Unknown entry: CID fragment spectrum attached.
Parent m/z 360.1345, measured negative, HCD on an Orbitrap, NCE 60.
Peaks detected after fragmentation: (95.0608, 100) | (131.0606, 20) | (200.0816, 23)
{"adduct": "[M+Cl]-", "formula": "C16H19N7O", "smiles": "Cc1cc(C)n(CCNC(=O)c2ccc(C)c(-n3cnnn3)c2)n1", "name": "EiM08-40251"}
